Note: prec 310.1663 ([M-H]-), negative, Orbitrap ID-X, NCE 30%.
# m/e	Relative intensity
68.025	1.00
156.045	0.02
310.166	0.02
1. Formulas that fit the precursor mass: C12H21F4N5 (+0.9 ppm), C16H25NO5 (+1.0 ppm), C17H21N5O (-3.3 ppm); 10 CHNOPSFCl formulas within 5 ppm
2. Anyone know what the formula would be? C17H21N5O
3. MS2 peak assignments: 68.025 C2H2N3-
4. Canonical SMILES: CC(C)C(Cn1ccnn1)NC(=O)Cn1ccc2ccccc21
